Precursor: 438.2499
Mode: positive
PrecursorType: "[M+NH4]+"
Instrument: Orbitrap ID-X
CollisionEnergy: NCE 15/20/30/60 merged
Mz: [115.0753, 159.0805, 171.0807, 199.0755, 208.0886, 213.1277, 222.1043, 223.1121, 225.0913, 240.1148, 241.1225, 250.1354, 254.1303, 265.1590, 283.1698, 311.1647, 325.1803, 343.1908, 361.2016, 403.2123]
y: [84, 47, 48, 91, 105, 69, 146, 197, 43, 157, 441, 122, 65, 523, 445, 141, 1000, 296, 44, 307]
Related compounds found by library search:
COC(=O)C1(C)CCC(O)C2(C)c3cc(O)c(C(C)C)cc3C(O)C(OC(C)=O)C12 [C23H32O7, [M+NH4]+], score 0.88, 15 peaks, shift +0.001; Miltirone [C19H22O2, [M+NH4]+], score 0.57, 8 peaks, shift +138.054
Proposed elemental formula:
C23H32O7
Formula, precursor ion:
C23H36NO7+
Predicted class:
Prenol lipids / Diterpenoids
Write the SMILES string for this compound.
COC(=O)C1(C)CCC(O)C2(C)c3c(O)cc(C(C)C)cc3C(O)C(OC(C)=O)C12
